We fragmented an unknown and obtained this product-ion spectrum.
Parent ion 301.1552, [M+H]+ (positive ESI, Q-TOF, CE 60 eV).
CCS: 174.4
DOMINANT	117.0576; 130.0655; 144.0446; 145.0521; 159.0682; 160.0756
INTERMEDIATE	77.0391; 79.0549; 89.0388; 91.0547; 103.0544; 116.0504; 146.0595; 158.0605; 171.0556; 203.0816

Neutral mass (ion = [M+H]+): 301.1552 - 1.0073 = 300.1479 Da.
Filtering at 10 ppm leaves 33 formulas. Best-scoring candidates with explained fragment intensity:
C10H20N8OS -0.5 ppm, 80%
C17H20N2O3 +1.8 ppm, 100%
C10H17FN8O2 +6.9 ppm, 80%
In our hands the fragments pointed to C17H20N2O3: +1.8 ppm, RDBE 9.
Product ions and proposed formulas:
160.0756 C10H10NO+, loss of C7H11NO2
159.0682 C10H9NO+, loss of C7H12NO2
158.0605 C10H8NO+, loss of C7H13NO2
145.0521 C9H7NO+, loss of C8H14NO2
144.0446 C9H6NO+, loss of C8H15NO2
130.0655 C9H8N+, loss of C8H13NO3
117.0576 C8H7N+, loss of C9H14NO3
These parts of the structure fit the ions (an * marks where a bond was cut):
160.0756 *c1cc(=O)c2ccccc2n1C
159.0682 *c1cc(=O)c2ccccc2n1C
158.0605 *c1cc(=O)c2ccccc2n1C
145.0521 *c1cc(=O)c2ccccc2n1*
Pretty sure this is N-[(1-hydroxycyclopentyl)methyl]-1-methyl-4-oxo-1,4-dihydroquinoline-2-carboxamide, C17H20N2O3, SMILES Cn1c(C(=O)NCC2(O)CCCC2)cc(=O)c2ccccc21.
